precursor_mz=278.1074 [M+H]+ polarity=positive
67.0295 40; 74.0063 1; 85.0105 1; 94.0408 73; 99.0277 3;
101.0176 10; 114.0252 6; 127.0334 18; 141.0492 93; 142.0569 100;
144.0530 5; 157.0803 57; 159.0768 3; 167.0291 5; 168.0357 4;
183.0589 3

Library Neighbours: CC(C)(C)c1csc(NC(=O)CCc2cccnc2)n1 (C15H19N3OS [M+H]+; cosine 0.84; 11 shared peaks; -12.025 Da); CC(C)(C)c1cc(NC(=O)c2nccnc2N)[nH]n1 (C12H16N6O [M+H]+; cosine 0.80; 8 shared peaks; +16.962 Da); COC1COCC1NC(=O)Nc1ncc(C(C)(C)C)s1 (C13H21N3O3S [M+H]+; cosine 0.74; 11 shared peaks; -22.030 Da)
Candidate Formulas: C8H18ClF2N3O3 (-1.3 ppm), C12H15N5OS (+1.4 ppm), C11H17ClFN3O2 (+2.9 ppm), C7H15F4N5S (+6.1 ppm); 24 CHNOPSFCl formulas within 10 ppm
Formula: C12H15N5OS
Fragments: 167.0291 C7H7N2OS+, 157.0803 C7H13N2S+, 142.0569 C6H10N2S+, 141.0492 C6H9N2S+, 101.0176 C3H5N2S+, 94.0408 C4H4N3+
Rdbe: 8
Smiles: CC(C)(C)c1csc(NC(=O)c2nccnc2N)n1
Instrument: Bruker timsTOF Pro 2
Collision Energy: 60 eV
Ccs: 163.6
